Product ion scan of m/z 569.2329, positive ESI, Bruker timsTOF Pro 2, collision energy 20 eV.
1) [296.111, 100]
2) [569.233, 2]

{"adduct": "[2M+Na]+", "formula": "C12H19NO6", "precursor_ion": "C24H38N2NaO12+", "fragments": "296.111 C12H19NNaO6+"}
